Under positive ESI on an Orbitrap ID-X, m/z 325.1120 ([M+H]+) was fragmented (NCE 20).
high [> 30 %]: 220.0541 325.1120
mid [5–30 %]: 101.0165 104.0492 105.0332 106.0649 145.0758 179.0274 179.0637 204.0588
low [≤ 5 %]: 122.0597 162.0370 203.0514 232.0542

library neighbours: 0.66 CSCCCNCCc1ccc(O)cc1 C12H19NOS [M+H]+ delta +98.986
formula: C17H16N4OS
fragments: 220.0541 C10H10N3OS+, 204.0588 C10H10N3S+, 145.0758 C9H9N2+, 105.0332 C7H5O+, 101.0165 C3H5N2S+
diagnostic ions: 105.0332 = benzoyl
smiles: O=C(NC(=S)NC1=NN(c2ccccc2)CC1)c1ccccc1
